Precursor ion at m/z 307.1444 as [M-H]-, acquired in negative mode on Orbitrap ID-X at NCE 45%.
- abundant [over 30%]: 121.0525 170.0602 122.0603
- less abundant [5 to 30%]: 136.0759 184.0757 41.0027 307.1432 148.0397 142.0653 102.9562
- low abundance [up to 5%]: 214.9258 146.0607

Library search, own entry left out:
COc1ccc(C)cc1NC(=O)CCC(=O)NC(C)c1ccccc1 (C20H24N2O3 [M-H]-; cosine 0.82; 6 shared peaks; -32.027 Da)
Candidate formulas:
C16H24ClF3 (-0.6 ppm), C19H20N2O2 (-2.6 ppm), C12H25FN4S2 (+3.9 ppm); 13 CHNOPSFCl formulas within 5 ppm
Anyone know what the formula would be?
C19H20N2O2
Top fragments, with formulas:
170.0602 C11H8NO-, 148.0397 C8H6NO2-, 146.0607 C9H8NO-, 142.0653 C10H8N-, 136.0759 C8H10NO-, 122.0603 C7H8NO-, 121.0525 C7H7NO-, 41.0027 C2HO-
Identify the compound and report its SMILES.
COc1ccc(C)cc1NC(=O)CCc1cccc2[nH]ccc12
Exam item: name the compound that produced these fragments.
3-(1H-INDOL-4-YL)-N-(2-METHOXY-5-METHYLPHENYL)PROPANAMIDE
